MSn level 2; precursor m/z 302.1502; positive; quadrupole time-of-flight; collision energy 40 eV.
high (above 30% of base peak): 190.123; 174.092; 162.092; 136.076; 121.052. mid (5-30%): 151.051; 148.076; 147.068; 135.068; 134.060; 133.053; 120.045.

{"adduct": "[M+H]+", "formula": "C16H19N3O3", "smiles": "COc1ccccc1N1CCC(NC(=O)c2ccon2)CC1"}
